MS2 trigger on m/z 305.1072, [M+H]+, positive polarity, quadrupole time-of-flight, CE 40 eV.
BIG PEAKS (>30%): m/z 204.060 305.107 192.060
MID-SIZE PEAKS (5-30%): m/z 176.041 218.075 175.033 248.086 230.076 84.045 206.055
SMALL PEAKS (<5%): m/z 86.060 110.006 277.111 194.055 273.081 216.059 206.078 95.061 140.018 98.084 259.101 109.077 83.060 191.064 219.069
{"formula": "C14H16N4O2S", "smiles": "Cc1cc(N2CC(=O)NC(CO)C2)nc(-c2cccs2)n1"}
